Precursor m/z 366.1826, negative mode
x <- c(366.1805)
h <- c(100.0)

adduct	[M-H]-
neutral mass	367.1896
formula	C21H25N3O3
instrument	Orbitrap ID-X
collision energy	20% (normalized)
